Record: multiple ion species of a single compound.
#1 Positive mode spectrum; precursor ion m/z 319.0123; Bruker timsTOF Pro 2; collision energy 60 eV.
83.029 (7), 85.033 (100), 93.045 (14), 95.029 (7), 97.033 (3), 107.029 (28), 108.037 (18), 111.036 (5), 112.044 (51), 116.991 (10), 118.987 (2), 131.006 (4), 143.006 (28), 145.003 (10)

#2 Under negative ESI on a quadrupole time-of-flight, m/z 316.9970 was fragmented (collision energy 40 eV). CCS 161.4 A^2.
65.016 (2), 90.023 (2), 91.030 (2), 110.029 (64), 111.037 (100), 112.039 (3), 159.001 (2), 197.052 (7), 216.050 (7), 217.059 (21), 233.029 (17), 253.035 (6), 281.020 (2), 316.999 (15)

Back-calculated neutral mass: 318.0050 from 319.0123 as [M+H]+; 318.0043 from 316.9970 as [M-H]-.
- Deduce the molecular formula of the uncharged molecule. C12H9ClF2N2O2S
- What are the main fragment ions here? from the [M-H]- precursor, 111.037 C5H4FN2-
- Proposed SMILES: c1(C)cc(S(=O)(=O)Nc2ccncc2F)c(Cl)cc1F
- Identify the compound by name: 2-chloro-4-fluoro-N-(3-fluoropyridin-4-yl)-5-methylbenzene-1-sulfonamide
